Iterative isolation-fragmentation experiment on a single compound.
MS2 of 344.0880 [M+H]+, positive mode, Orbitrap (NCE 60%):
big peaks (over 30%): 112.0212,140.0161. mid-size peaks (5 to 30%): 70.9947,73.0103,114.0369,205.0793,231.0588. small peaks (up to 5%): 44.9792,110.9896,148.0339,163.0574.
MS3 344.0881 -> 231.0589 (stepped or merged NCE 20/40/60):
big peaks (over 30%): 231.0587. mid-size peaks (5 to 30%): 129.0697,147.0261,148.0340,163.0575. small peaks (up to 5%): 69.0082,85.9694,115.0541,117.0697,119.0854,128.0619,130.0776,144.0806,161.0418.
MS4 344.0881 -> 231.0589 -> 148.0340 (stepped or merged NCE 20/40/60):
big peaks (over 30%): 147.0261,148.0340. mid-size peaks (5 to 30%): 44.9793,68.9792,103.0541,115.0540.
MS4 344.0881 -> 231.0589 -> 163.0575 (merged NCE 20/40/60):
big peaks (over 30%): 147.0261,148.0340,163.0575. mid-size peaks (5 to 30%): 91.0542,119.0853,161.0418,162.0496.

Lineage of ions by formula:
C17H18N3OS2+ -(C5H7NS)-> C12H11N2OS+
Molecular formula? C17H17N3OS2. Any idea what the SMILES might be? Cc1ccc(-c2nc(NC(=O)c3sc(C)nc3C)sc2C)cc1.
